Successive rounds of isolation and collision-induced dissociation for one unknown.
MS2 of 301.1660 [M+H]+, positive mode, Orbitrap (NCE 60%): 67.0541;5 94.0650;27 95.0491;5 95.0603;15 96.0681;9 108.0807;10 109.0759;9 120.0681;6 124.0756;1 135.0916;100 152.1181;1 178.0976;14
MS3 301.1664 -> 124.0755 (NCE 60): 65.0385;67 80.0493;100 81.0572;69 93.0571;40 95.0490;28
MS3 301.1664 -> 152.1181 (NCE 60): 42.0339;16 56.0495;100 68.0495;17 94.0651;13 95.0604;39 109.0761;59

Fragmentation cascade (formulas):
C16H21N4O2+ -(C9H11N3O)-> C7H10NO+
C16H21N4O2+ -(C8H7NO2)-> C8H14N3+
Deduce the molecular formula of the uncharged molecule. C16H20N4O2. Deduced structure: COc1cccc(NC(=O)NC2CCCc3nn(C)cc32)c1.
